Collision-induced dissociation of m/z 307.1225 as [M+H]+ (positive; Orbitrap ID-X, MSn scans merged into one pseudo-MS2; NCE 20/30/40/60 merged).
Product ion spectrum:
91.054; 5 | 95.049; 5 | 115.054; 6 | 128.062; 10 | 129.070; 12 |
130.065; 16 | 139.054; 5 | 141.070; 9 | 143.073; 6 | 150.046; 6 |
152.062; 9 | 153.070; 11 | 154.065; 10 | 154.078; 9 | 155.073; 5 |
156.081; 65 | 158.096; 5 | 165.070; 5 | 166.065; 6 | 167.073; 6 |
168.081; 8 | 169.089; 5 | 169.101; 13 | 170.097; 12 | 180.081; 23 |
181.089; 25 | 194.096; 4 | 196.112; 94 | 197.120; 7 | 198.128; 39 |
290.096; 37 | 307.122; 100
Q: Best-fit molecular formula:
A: C14H18N4O2S
Q: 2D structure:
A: c12cccc(-n3cc(CCS(N)(=O)=O)nn3)c1CCCC2
